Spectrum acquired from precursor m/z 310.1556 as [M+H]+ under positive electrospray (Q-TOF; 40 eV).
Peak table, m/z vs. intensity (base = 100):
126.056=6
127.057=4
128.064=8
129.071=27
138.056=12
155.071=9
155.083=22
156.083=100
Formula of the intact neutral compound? C18H19N3O2. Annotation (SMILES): N#Cc1ccc2c(c1)CCCC2NCc1noc2c1COCC2.
